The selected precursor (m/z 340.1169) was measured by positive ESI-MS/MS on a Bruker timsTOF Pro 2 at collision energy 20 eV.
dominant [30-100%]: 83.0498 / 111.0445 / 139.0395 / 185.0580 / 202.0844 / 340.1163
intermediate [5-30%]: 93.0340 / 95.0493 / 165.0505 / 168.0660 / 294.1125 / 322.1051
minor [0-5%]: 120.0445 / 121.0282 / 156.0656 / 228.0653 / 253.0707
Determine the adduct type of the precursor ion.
[M+H]+
Best-fit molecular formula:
C17H16F3NO3
Major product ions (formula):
322.1051 C17H15F3NO2+; 202.0844 C10H11F3N+; 185.0580 C10H8F3+; 168.0660 C8H10NO3+; 139.0395 C7H7O3+; 111.0445 C6H7O2+; 93.0340 C6H5O+; 83.0498 C5H7O+
Substructures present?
carboxylic acid, amide, benzene ring, trifluoromethyl
Compound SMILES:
O=C(O)C12CC(C(=O)NC3CC3c3ccc(C(F)(F)F)cc3)(C1)C2
